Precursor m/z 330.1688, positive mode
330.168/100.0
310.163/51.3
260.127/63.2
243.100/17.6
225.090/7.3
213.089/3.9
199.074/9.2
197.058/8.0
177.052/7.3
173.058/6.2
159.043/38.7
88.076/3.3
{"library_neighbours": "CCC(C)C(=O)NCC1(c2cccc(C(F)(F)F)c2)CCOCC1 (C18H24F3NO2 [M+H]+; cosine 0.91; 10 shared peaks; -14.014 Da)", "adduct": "[M+H]+", "candidate_formulas": "C17H25F2NOS (-2.9 ppm), C17H22F3NO2 (+3.8 ppm), C11H25ClFN5O3 (-4.5 ppm), C15H19N7O2 (+4.6 ppm); 36 CHNOPSFCl formulas within 10 ppm", "formula": "C17H22F3NO2", "fragments": "310.163 C17H22F2NO2+, 260.127 C13H17F3NO+, 243.100 C13H14F3O+", "rdbe": "6", "smiles": "CC(C)C(=O)NCC1(c2cccc(C(F)(F)F)c2)CCOCC1", "instrument": "Bruker timsTOF Pro 2", "collision_energy": "stepped 20/40/60 eV", "ccs": "172.9"}
